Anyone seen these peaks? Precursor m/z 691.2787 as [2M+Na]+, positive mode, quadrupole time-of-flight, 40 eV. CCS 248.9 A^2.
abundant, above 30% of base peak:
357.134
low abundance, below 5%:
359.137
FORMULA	C16H19FN4O3
FRAGMENTS	357.134 C16H19FN4NaO3+
NAME	N-{1-[3-(3-fluorophenyl)-1,2,4-oxadiazol-5-yl]ethyl}-2-methylmorpholine-4-carboxamide
SMILES	CC1CN(C(=O)NC(C)c2nc(-c3cccc(F)c3)no2)CCO1
